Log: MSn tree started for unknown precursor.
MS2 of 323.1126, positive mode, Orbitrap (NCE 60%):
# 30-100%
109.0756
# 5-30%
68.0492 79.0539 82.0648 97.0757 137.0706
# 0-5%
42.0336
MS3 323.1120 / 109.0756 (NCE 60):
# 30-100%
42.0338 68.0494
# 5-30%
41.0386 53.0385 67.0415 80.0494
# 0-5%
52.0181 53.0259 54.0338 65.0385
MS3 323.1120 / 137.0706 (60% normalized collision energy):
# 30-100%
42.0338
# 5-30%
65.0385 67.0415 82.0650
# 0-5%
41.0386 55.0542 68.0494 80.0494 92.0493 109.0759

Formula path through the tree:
C12H15F4N4O2+, minus C6H6F4N2O2 gives C6H9N2+
C12H15F4N4O2+, minus C5H6F4N2O gives C7H9N2O+
{"adduct": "[M+H]+", "formula": "C12H14F4N4O2", "smiles": "Cc1cc(C)n(CC(=O)N2N=C(C(F)F)CC2(O)C(F)F)n1", "name": "3,5-bis(difluoromethyl)-1-[(3,5-dimethyl-1H-pyrazol-1-yl)acetyl]-4,5-dihydro-1H-pyrazol-5-ol"}
